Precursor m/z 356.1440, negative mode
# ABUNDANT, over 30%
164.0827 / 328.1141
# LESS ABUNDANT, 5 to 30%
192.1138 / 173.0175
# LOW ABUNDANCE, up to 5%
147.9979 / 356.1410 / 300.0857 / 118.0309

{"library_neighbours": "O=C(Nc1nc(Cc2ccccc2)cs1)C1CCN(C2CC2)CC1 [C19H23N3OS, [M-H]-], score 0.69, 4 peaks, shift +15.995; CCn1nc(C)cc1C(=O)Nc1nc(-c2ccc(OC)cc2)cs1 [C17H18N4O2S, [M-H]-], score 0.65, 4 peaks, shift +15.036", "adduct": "[M-H]-", "candidate_formulas": "C19H23N3O2S (+0.5 ppm), C16H22ClF2N5 (-5.3 ppm), C13H28ClN3O4S (+6.6 ppm); 66 CHNOPSFCl formulas within 10 ppm", "formula": "C19H23N3O2S", "smiles": "COc1ccccc1-c1csc(NC(=O)C2CCN(C3CC3)CC2)n1", "instrument": "Bruker timsTOF Pro 2", "collision_energy": "40 eV", "ccs": "198.2"}
